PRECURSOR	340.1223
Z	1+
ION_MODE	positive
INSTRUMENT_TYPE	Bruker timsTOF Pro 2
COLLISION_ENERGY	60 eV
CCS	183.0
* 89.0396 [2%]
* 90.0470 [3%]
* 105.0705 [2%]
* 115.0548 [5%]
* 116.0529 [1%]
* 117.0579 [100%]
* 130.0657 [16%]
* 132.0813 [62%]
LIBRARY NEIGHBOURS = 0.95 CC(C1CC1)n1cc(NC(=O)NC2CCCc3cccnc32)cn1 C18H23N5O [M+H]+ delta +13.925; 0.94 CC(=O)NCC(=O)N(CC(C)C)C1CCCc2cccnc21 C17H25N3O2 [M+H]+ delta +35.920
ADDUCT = [M+H]+
NEUTRAL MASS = 339.1138
FORMULA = C19H18ClN3O
SMILES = CCN(C(=O)C1CCCc2cccnc21)c1ccc(C#N)c(Cl)c1
